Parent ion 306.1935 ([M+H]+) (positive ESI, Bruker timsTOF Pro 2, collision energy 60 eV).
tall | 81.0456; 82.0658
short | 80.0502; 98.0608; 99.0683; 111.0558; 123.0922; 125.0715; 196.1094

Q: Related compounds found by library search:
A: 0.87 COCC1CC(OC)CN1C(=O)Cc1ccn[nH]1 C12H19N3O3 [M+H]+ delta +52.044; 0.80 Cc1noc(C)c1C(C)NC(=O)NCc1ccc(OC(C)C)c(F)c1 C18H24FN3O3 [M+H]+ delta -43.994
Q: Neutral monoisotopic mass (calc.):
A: 305.1852
Q: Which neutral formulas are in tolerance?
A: C14H28ClN3O2 (-2.6 ppm), C15H23N5O2 (+3.4 ppm), C15H31NOS2 (+5.0 ppm), C10H24ClN9 (+6.2 ppm), C10H21F2N9 (-8.4 ppm); 12 CHNOPSFCl formulas within 10 ppm
Q: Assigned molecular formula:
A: C15H23N5O2
Q: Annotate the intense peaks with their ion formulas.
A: 123.0922 C7H11N2+; 98.0608 C5H8NO+; 82.0658 C5H8N+; 81.0456 C4H5N2+
Q: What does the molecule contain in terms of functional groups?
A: alcohol; tertiary amine; pyrrolidine; imidazole; pyrazole
Q: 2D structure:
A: CC(C)n1ccnc1CN1CC(O)C(Oc2cnn(C)c2)C1
